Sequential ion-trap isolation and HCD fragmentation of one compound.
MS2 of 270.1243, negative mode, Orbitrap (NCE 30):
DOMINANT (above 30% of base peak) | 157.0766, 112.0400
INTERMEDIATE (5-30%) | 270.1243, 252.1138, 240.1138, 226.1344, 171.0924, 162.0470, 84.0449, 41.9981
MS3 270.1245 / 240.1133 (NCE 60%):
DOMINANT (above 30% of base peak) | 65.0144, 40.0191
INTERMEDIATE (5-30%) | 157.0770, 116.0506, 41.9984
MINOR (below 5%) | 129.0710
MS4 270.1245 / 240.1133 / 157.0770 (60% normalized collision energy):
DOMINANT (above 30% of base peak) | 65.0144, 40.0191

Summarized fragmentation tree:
C15H16N3O2-, minus CH2O gives C14H14N3O-, minus C4H5NO gives C10H9N2-
ADDUCT: [M-H]-
FORMULA: C15H17N3O2
SMILES: Cc1ccc(-c2cc(C(=O)NC3(CO)CC3)[nH]n2)cc1
